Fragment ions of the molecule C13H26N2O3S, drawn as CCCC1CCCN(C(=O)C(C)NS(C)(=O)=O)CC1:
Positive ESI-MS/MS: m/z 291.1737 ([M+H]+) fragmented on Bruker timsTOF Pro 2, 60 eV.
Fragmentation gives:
+++ [over 30%]: [78.986 [CH3O2S+] 142.160 [C9H20N+] 170.154 [C10H20NO+]]
++ [5 to 30%]: [69.072 [C5H9+] 72.081 [C4H10N+] 84.082 [C5H10N+] 98.097 [C6H12N+] 110.096 [C7H12N+] 122.027 [C3H8NO2S+] 140.143 [C9H18N+] 153.150 [C10H19N+] 168.175 [C11H22N+]]
